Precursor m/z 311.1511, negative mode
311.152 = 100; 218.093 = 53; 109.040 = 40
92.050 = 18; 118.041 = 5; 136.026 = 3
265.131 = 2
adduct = [M-H]-
formula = C17H20N4O2
fragments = 218.093 C11H12N3O2-; 109.040 C5H5N2O-; 92.050 C6H6N-
groups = amide, tertiary amine, pyridine, piperidine
smiles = O=C(Nc1ncccc1O)C1CCCCN1Cc1cccnc1
instrument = Bruker timsTOF Pro 2
collision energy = stepped 20/40/60 eV
ccs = 175.1
